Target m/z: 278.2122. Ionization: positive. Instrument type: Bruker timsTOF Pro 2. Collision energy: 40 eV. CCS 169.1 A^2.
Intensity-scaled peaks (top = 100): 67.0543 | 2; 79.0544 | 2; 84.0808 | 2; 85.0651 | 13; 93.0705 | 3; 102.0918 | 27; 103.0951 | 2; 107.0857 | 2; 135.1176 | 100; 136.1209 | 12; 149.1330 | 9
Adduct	[M+H]+
Formula	C17H27NO2
Smiles	O=C(CC12CC3CC(CC(C3)C1)C2)NCC1CCCO1
